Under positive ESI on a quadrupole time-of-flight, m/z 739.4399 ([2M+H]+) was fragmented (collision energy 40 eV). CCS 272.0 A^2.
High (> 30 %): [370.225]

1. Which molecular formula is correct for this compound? C20H27N5O2
2. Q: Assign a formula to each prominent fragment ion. 370.225 C20H28N5O2+
